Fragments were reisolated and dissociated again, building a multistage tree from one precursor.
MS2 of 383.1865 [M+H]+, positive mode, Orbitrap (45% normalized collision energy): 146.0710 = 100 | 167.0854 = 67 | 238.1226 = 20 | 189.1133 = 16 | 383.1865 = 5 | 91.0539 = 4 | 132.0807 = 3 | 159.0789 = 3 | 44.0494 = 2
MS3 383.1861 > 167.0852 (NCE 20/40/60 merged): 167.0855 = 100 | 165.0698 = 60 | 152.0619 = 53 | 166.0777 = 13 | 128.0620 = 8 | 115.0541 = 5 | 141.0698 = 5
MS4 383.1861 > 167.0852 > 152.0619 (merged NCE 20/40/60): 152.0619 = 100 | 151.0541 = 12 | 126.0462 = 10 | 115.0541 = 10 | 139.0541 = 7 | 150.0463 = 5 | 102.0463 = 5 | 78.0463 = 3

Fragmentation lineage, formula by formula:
C24H23N4O+ -(C11H12N4O)-> C13H11+ -(CH3)-> C12H8+
- Which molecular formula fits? C24H22N4O
- Proposed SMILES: O=C(NCCn1cc(-c2cccnc2)cn1)C(c1ccccc1)c1ccccc1
